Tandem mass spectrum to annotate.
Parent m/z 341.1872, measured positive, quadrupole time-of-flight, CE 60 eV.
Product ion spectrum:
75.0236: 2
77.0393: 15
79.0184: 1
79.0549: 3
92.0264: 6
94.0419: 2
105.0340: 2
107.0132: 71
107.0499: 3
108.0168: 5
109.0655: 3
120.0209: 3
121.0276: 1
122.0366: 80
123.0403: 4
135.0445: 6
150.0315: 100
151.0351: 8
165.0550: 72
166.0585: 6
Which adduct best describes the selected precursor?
[M+H]+
Formula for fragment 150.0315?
C8H6O3+
Lost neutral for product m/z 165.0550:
C11H16N2
Which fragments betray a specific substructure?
135.0445 = methylenedioxybenzyl or methoxybenzoyl, 77.0393 = phenyl
Neutral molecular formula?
C20H24N2O3
Determine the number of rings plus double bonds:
10
What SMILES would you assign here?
COc1cccc(OC)c1C(=O)N1CCCC(Nc2ccccc2)C1
